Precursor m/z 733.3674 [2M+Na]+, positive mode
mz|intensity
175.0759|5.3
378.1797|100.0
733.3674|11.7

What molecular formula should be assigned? C20H25N3O3. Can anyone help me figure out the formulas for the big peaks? 378.1797 C20H25N3NaO3+; 175.0759 C11H11O2+. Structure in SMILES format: CCc1nc(C2CCCCN2C(=O)c2cccc3c2OCC3(C)C)no1. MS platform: Bruker timsTOF Pro 2. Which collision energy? stepped 20/40/60 eV. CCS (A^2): 258.2.
